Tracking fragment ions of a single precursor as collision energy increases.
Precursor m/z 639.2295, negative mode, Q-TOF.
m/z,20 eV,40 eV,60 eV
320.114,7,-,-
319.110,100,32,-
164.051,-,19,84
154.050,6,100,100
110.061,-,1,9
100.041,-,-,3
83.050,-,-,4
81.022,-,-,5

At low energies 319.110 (C16H16FN2O4-) dominates the spectrum; 154.050 (C7H8NO3-) does so at high energies.
{"adduct": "[2M-H]-", "fragments": "319.110 C16H16FN2O4-; 164.051 C9H7FNO-; 154.050 C7H8NO3-", "formula": "C16H17FN2O4", "smiles": "O=C(CCN1C(=O)CCc2cc(F)ccc21)NC1(C(=O)O)CC1"}
